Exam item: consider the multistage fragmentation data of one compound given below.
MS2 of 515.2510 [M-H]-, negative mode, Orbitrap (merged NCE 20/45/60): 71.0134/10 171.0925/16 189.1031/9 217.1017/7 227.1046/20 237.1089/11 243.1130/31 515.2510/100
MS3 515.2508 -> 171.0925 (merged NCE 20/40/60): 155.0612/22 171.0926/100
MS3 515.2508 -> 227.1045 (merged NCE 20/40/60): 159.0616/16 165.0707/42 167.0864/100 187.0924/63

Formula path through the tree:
C29H34F3N2O3- -(C18H23F3O3)-> C11H11N2-
C29H34F3N2O3- -(C16H20N2O3)-> C13H14F3-
1. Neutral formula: C29H35F3N2O3
2. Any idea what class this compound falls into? Trifluoromethylbenzenes
3. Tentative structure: c1(C2CCCCC2)ccc(CON=C(C)c2ccc(CN3CC(C(=O)O)C3)c(CC)c2)cc1C(F)(F)F
4. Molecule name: Siponimod
